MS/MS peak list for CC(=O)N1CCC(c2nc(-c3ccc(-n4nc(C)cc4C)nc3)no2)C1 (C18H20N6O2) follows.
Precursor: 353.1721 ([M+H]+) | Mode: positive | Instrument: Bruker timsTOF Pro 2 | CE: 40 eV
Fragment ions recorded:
{"Mz": [214.1095, 215.1000, 98.0606, 199.0986, 171.0803, 173.0835, 353.1726, 70.0658, 311.1622, 268.1201, 216.0959],
 "rel_int": [999, 288, 119, 75, 60, 59, 40, 36, 27, 25, 22]}
